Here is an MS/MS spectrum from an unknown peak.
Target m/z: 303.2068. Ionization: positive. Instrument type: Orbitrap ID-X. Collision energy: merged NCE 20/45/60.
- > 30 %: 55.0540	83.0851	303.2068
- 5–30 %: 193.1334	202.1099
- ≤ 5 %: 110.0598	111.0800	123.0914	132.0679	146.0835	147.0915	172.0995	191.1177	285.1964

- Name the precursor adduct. [M+H]+
- Assign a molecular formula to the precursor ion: C18H27N2O2+
- Annotate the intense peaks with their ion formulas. 285.1964 C18H25N2O+; 202.1099 C12H14N2O+; 193.1334 C11H17N2O+; 83.0851 C6H11+; 55.0540 C4H7+
- NEUTRAL_LOSSES: H2O (water) to 285.1964
- what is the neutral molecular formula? C18H26N2O2
- Structure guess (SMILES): Cc1ccc(N2CCOCC2)c(NC(=O)C2CCCCC2)c1
